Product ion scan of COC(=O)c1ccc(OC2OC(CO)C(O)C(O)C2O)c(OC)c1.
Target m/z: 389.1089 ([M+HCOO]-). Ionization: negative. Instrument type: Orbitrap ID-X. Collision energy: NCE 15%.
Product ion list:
44.998:999[CHO2-] 181.050:983[C9H9O4-] 389.108:92 207.051:81
